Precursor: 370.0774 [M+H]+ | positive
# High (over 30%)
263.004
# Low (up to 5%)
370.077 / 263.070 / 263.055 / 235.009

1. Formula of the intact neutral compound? C19H16ClN3OS
2. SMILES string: O=C(CSc1ccc(-c2ccc(Cl)cc2)nn1)NCc1ccccc1
3. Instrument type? Orbitrap ID-X
4. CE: NCE 15
